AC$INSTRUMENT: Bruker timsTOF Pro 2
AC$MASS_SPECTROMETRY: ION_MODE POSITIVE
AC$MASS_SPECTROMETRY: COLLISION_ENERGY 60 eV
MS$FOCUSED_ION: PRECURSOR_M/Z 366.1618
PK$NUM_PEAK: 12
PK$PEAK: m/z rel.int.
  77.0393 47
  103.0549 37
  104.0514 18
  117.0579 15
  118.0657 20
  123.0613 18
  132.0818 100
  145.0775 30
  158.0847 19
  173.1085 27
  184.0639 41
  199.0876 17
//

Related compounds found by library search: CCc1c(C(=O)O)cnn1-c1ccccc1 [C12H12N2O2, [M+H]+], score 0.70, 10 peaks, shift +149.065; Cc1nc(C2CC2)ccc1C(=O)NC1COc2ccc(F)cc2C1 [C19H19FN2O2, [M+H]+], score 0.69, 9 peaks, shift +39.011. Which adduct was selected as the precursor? [M+H]+. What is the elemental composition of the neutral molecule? C21H20FN3O2. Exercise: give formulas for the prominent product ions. 123.0613 C8H8F+. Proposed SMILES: CCc1c(C(=O)NC2CCOc3c(F)cccc32)cnn1-c1ccccc1.
